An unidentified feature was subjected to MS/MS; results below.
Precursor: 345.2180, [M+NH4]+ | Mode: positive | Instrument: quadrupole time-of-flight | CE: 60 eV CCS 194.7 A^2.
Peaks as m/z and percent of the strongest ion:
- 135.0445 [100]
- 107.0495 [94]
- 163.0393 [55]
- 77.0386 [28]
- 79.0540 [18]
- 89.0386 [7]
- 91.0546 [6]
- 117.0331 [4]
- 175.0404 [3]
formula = C20H25NO3
smiles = Cc1cccc(OCC(=O)NCc2cccc(COC(C)C)c2)c1
